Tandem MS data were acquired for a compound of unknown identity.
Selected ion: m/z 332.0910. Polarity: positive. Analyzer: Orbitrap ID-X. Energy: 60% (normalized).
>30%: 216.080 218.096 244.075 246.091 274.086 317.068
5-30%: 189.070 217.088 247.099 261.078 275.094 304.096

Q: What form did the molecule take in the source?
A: [M]+
Q: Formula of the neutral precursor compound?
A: C20H14NO4+
Q: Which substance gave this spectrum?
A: Sanguinarine
Q: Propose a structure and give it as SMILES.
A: C[n+]1cc2c3c(ccc2c2ccc4cc5c(cc4c21)OCO5)OCO3
